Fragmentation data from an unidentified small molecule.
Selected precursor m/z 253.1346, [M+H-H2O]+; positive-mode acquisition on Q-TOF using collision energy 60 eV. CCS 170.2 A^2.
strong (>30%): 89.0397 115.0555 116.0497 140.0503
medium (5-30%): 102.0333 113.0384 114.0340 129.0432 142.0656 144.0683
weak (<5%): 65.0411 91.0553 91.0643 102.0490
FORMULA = C16H18N2O2
SMILES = C1CC1(NC(=O)CC1(O)CCC1)c1cccc(C#N)c1
